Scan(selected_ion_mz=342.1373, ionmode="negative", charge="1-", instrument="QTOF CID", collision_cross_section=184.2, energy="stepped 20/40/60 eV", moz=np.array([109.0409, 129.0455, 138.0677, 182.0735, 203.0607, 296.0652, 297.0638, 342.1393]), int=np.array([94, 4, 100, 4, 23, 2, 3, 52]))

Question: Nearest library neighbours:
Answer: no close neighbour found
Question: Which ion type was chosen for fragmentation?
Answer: [M-H]-
Question: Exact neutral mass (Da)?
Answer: 343.1445
Question: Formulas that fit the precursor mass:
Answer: C17H18FN5O2 (+0.4 ppm), C9H19F6N5O2 (+0.8 ppm), C13H27Cl2N3O3 (+4.7 ppm), C20H25NS2 (+5.1 ppm), C9H19F2N7O5 (+8.8 ppm); 47 CHNOPSFCl formulas within 10 ppm
Question: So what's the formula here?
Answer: C17H18FN5O2
Question: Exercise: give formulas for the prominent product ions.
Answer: 138.0677 C6H8N3O-, 129.0455 C8H5N2-, 109.0409 C5H5N2O-
Question: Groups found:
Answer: nitrile, urea, benzene ring, aryl fluoride
Question: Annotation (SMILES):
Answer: CC1(c2nnc(-c3ccccc3F)o2)CN(C(=O)NCCCC#N)C1
